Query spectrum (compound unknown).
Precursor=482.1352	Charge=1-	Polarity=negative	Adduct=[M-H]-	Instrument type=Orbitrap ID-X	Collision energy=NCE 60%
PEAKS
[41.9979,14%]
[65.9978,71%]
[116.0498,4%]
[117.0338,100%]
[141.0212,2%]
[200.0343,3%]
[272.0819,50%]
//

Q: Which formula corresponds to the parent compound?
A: C27H21N3O6
Q: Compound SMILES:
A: COC(=O)c1ccc(C(=O)OC)c(NC(=O)c2c(-c3ccccc3)c(-c3ccccc3)n[nH]c2=O)c1
